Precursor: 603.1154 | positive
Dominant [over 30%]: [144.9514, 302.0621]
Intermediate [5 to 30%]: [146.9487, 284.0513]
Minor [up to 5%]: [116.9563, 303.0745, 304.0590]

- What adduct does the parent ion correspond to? [2M+H]+
- Formula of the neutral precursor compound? C13H16ClNO3S
- Fragment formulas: 302.0621 C13H17ClNO3S+, 284.0513 C13H15ClNO2S+, 144.9514 C5H2ClOS+
- Propose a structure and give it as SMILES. O=C(O)CCC1CCCN(C(=O)c2ccc(Cl)s2)C1
- Instrument: Bruker timsTOF Pro 2
- Energy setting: stepped 20/40/60 eV
- Collision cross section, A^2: 210.7
